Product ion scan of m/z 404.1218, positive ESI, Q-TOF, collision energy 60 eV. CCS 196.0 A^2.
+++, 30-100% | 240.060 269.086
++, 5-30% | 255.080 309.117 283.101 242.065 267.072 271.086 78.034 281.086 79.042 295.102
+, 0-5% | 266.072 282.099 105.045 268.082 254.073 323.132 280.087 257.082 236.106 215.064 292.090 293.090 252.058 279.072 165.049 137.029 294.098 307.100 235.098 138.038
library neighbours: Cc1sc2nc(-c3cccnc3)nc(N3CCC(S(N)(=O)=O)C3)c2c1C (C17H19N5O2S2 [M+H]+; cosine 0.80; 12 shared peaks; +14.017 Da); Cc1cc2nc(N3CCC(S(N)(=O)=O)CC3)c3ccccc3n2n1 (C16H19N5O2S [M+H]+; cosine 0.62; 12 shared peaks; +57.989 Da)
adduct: [M+H]+
formula: C18H21N5O2S2
smiles: Cc1sc2nc(-c3cccnc3)nc(N3CCC(S(N)(=O)=O)CC3)c2c1C
